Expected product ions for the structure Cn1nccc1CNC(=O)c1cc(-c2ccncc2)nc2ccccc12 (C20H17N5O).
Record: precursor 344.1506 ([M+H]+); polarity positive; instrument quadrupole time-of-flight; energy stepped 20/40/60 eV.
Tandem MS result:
95.061 (28, C5H7N2+), 179.073 (4), 205.077 (33, C14H9N2+), 206.084 (44, C14H10N2+), 232.088 (12, C15H10N3+), 248.082 (3, C15H10N3O+), 250.098 (19, C15H12N3O+), 262.098 (12, C16H12N3O+), 344.151 (100, C20H18N5O+)
CCS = 189.8
